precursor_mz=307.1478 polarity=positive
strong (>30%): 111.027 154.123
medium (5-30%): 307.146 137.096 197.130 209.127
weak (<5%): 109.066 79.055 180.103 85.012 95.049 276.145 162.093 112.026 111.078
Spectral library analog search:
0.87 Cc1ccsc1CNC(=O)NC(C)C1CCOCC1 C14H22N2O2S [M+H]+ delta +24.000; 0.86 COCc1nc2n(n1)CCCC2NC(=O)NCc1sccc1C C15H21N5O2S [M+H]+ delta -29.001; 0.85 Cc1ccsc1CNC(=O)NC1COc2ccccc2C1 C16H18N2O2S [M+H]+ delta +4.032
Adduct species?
[M+H]+
Which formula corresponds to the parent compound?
C16H22N2O2S
What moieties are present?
urea, thiophene
Assigned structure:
Cc1ccc(CNC(=O)NC2C3CCOC3C23CCC3)s1
Give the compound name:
1-[(5-methylthiophen-2-yl)methyl]-3-{4-oxaspiro[bicyclo[3.2.0]heptane-6,1'-cyclobutan]-7-yl}urea
Instrument:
Bruker timsTOF Pro 2
CE:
20 eV
Collision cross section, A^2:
171.2
